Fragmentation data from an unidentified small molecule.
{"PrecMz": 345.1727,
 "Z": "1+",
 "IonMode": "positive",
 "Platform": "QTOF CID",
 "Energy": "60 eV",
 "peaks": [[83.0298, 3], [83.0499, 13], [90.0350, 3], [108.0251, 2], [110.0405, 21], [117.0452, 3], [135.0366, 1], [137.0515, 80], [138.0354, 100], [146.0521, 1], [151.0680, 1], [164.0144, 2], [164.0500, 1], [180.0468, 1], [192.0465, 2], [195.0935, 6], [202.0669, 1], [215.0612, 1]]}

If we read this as [M+H]+, the neutral should be 345.1727 - 1.0073 = 344.1654 Da.
Tolerance 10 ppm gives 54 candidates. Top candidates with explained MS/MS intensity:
C18H21FN4O2 +1.7 ppm, 100%
C15H22F2N4O3 -1.7 ppm, 98%
C16H26FN2O3P -3.1 ppm, 97%
C17H26ClFN2O2 -3.7 ppm, 95%
C11H18F2N10O +6.1 ppm, 99%
Candidates C18H21FN4O2 and C11H18F2N10O share identical fragment coverage; final call C18H21FN4O2 (+1.7 ppm, RDBE 10).
Fragment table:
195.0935 C10H12FN2O+, loss of C8H10N2O
138.0354 C7H5FNO+, loss of C11H17N3O
137.0515 C7H6FN2+, loss of C11H16N2O2
110.0405 C6H5FN+, loss of C12H17N3O2
83.0499 C5H7O+, loss of C13H15FN4O
Which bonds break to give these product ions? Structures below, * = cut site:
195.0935 *CCCNC(=O)c1cc(F)ccc1N*
110.0405 *Nc1ccc(F)cc1*
83.0499 *C(=O)C1CC1C
It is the C18H21FN4O2 compound drawn as CC1CC1C(=O)Nc1ccc(F)cc1C(=O)NCCCn1ccnc1.
